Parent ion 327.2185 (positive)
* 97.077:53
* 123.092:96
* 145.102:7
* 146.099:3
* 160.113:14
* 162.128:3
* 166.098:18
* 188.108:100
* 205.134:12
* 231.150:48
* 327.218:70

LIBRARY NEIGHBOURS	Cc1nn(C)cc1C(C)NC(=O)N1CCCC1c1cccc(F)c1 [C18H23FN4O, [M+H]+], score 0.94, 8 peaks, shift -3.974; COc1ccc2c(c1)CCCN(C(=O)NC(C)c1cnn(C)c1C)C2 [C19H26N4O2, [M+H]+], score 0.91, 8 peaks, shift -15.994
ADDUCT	[M+H]+
FORMULA	C19H26N4O
FRAGMENTS	188.108 C12H14NO+; 123.092 C7H11N2+; 97.077 C5H9N2+
SMILES	Cc1c(C(C)NC(=O)N2CCC(c3ccccc3)C2C)cnn1C
INSTRUMENT	Bruker timsTOF Pro 2
COLLISION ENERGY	20 eV
CCS	184.3
